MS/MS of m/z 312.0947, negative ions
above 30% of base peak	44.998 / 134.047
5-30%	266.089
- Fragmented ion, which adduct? [M+HCOO]-
- Enter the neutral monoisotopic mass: 267.0968
- Formulas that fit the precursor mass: C8H15F2N5OS (-0.2 ppm), C10H13N5O4 (-1.0 ppm), C9H17NO8 (+4.0 ppm); 8 CHNOPSFCl formulas within 5 ppm
- Which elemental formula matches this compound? C10H13N5O4
- Parent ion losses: CH2O2 (formic acid from the adduct) to 266.089
- What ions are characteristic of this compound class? 134.047 = deprotonated adenine
- What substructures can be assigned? alcohol, imidazole, pyrimidine
- Structure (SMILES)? Nc1ncnc2c1ncn2C1OC(CO)C(O)C1O
- Where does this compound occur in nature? Crocus sativus, Ophiocordyceps sinensis, Panax ginseng and others
- Instrument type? Orbitrap ID-X
- Which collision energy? NCE 20
